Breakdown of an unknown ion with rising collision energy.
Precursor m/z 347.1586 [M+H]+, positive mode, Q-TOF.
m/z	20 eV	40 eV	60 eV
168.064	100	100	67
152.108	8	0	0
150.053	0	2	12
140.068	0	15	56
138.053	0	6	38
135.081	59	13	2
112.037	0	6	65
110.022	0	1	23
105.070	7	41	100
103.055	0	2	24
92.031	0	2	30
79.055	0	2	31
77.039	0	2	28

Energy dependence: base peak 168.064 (C6H9F3NO+) at low CE -> 105.070 (C8H9+) at high CE.
Fragments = 168.064 C6H9F3NO+; 150.053 C6H7F3N+; 140.068 C5H9F3N+; 138.053 C5H7F3N+; 135.081 C9H11O+; 112.037 C3H5F3N+; 110.022 C3H3F3N+; 105.070 C8H9+
Formula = C16H21F3N2O3
Smiles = COc1c(C)cccc1CNC(=O)C1COCCN1CC(F)(F)F
